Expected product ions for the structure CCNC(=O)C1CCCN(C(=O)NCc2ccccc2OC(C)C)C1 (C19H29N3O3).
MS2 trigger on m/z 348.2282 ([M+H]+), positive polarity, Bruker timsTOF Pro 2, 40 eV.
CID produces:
{183.1131, 4} {157.1343, 5} {149.0966, 9} {112.0760, 7} {107.0497, 100} {84.0813, 12} {79.0547, 4} {77.0391, 5}
CCS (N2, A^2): 184.4
